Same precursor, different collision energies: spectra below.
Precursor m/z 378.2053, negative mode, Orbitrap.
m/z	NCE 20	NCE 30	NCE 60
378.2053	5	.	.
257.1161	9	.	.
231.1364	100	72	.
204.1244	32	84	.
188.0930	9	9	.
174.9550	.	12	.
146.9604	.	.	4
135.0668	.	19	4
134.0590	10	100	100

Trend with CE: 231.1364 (C11H15N6-) dominant early, 134.0590 (C6H6N4-) dominant late.
Adduct: [M-H]-
Fragments: 231.1364 C11H15N6-, 204.1244 C10H14N5-, 135.0668 C6H7N4-, 134.0590 C6H6N4-
Formula: C20H25N7O
Name: 4-{3-ETHYL-[1,2,4]TRIAZOLO[4,3-B]PYRIDAZIN-7-YL}-N-(4-ETHYLPHENYL)PIPERAZINE-1-CARBOXAMIDE
Smiles: CCc1ccc(NC(=O)N2CCN(c3cnn4c(CC)nnc4c3)CC2)cc1
